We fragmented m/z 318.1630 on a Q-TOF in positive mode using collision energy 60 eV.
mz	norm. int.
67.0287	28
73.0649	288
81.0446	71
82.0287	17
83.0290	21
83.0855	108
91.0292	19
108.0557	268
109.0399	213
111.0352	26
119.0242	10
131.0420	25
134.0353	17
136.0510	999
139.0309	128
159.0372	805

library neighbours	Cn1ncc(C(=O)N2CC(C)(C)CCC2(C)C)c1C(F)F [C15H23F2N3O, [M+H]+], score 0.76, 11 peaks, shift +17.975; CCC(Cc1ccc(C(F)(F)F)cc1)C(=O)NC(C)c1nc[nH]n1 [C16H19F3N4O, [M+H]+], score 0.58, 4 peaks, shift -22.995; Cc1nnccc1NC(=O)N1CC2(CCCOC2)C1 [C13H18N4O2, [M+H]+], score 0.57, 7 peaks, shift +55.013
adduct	[M+H]+
candidate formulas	C14H21F2N3O3 (+2.0 ppm), C12H23F4N3S (+2.7 ppm), C13H23N3O6 (-9.3 ppm), C12H20F5N3O (+9.7 ppm); 31 CHNOPSFCl formulas within 10 ppm
formula	C14H21F2N3O3
precursor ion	C14H22F2N3O3+
smiles	COC(=O)C(C)(C)C(C)(C)NC(=O)c1cnn(C)c1C(F)F
